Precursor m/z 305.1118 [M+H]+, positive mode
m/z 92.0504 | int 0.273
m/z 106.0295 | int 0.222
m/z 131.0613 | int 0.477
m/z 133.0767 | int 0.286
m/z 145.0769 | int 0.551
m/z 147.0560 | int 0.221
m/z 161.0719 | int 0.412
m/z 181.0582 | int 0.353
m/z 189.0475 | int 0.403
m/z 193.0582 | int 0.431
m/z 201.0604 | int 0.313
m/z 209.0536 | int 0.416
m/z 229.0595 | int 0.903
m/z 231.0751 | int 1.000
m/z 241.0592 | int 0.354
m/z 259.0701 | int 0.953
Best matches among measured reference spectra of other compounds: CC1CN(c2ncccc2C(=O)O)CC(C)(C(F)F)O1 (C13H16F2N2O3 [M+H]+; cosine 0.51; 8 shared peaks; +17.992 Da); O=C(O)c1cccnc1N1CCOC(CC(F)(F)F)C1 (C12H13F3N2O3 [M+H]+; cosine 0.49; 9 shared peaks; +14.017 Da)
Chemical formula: C13H15F3N2O3
Losses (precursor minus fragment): C2H6O (ethanol) to 259.0701
Candidate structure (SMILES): CCOC(=O)c1cccnc1N1CCOC(C(F)(F)F)C1
MS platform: Bruker timsTOF Pro 2
Which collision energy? 40 eV
CCS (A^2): 161.0
